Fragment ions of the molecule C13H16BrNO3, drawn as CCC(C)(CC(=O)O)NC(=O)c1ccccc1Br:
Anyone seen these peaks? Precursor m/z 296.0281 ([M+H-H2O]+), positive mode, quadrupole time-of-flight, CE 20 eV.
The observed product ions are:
69.071=19 [C5H9+]
97.065=100 [C6H9O+]
199.974=24
254.015=28
CCS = 152.1
